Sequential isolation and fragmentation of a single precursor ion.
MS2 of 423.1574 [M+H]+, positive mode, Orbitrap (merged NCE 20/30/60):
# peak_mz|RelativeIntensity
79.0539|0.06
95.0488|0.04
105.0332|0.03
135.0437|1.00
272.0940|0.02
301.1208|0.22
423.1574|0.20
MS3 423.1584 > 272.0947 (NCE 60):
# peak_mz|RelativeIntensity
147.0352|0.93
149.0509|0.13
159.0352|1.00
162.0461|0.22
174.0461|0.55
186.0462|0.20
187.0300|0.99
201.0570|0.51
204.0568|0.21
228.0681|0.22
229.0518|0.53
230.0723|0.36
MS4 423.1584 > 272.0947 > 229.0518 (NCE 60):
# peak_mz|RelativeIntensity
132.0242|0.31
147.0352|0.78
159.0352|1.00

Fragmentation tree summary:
C21H20FN6O3+ -(C8H9NO2)-> C13H11FN5O+ -(C2H5N)-> C11H6FN4O+
Question: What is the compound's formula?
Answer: C21H19FN6O3
Question: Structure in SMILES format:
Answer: OCCNc1nc(NCc2ccc3c(c2)OCO3)nc2c1cnn2-c1ccc(F)cc1
